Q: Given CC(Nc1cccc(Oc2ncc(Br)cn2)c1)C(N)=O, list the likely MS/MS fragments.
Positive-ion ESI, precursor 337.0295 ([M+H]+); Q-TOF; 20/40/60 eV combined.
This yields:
90.047(33)
91.054(315)
117.058(367)
169.077(53)
170.081(51)
171.092(173)
184.087(34)
212.083(50)
249.003(97)
292.008(1000)
CCS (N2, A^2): 167.8
